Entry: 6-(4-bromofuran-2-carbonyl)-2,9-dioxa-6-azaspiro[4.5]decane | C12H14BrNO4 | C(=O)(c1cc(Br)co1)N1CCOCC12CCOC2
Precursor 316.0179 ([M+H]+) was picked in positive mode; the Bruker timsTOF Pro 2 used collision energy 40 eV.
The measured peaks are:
[
83.049[30] (C5H7O+)
96.081[4] (C6H10N+)
98.060[3] (C5H8NO+)
116.933[3] (C3H2Br+)
126.092[9] (C7H12NO+)
163.063[3] (C9H9NO2+)
172.924[100] (C5H2BrO2+)
215.966[19] (C7H7BrNO2+)
216.950[3] (C7H6BrO3+)
316.017[10] (C12H15BrNO4+)
]
